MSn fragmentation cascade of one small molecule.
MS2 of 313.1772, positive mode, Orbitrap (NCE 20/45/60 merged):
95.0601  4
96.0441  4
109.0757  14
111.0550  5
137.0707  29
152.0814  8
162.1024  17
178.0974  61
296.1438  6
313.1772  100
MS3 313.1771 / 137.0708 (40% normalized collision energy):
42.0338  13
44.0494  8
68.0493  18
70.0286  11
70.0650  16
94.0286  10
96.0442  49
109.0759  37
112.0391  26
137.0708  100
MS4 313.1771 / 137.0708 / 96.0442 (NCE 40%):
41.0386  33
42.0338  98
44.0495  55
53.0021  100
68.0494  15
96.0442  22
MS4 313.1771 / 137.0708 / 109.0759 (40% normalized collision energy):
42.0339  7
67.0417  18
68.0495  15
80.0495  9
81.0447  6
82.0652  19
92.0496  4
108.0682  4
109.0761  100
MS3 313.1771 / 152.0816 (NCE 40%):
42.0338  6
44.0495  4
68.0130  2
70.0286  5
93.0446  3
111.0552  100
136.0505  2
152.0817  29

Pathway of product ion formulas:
C16H21N6O+, minus C9H12N4 gives C7H9N2O+, minus C2H3N gives C5H6NO+
C16H21N6O+, minus C9H12N4 gives C7H9N2O+, minus CO gives C6H9N2+
C16H21N6O+, minus C9H11N3 gives C7H10N3O+
Which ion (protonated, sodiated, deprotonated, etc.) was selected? [M+H]+. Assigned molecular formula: C16H20N6O. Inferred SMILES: COc1cc(N2CCN(c3ccnc(C4CC4)n3)CC2)ncn1. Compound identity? 2-Cyclopropyl-4-[4-(6-methoxypyrimidin-4-yl)piperazin-1-yl]pyrimidine.
